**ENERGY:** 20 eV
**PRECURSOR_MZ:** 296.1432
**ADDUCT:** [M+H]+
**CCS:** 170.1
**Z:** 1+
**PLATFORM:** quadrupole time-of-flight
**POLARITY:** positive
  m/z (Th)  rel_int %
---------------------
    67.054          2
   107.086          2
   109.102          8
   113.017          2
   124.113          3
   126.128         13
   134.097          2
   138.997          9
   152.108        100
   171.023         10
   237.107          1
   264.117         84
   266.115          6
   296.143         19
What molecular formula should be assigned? C14H21N3O2S. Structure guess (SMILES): COCc1csc(NC(=O)N2CCCC2C2CCC2)n1.
